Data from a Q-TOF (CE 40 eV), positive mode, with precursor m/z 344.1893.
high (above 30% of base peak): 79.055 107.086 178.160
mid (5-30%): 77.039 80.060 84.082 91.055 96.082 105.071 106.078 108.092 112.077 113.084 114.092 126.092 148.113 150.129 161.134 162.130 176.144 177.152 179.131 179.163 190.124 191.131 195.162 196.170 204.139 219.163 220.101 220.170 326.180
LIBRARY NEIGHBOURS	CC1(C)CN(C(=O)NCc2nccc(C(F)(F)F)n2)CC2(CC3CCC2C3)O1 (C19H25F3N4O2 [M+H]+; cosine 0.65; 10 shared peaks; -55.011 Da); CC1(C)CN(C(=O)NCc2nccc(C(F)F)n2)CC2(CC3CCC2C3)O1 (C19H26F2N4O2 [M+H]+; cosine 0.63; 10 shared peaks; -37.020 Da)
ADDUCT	[M+H]+
FORMULA	C17H29NO4S
SMILES	CC(C)S(=O)(=O)CC(=O)N1CC(C)(C)OC2(CC3CCC2C3)C1
